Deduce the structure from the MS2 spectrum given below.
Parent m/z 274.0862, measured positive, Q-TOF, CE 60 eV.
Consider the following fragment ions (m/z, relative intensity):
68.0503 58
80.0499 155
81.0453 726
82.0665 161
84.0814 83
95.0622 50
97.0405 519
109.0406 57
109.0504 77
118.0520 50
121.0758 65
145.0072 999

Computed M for [M+H]+: 274.0862 - 1.0073 = 273.0789
formula_candidates=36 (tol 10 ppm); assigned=C10H15N3O4S; error=+2.2 ppm; rdbe=5
Proposed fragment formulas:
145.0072 C4H5N2O2S+, loss of C6H11NO2
84.0814 C5H10N+, loss of C5H6N2O4S; tetrahydropyridinium (piperidine type)
82.0665 C5H8N+, loss of C5H8N2O4S
81.0453 C4H5N2+, loss of C6H11NO4S
80.0499 C5H6N+, loss of C5H10N2O4S
Structural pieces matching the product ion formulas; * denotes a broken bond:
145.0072 *S(=O)(=O)c1cnn(C)c1
84.0814 *C1CCCN(*)C1
82.0665 *C1CCCN(*)C1
81.0453 *c1cnn(C)c1
Result: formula C10H15N3O4S, SMILES Cn1cc(S(=O)(=O)N2CCCC(C(=O)O)C2)cn1
